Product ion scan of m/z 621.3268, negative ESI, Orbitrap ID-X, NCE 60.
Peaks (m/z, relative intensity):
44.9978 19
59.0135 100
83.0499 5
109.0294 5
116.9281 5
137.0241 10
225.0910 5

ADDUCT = [M+HCOO]-
NEUTRAL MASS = 576.3298
FORMULA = C32H48O9
FRAGMENTS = 137.0241 C7H5O3-, 59.0135 C2H3O2-, 44.9978 CHO2-
CLASS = Steroids and steroid derivatives / Steroid lactones
NP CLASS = Terpenoids; Steroids
SMILES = COC1CC(OC2CCC3(C)C(CCC4C3CCC3(C)C(C5=CC(=O)OC5)C(OC(C)=O)CC43O)C2)OC(C)C1O
MAIN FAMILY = Apocynaceae
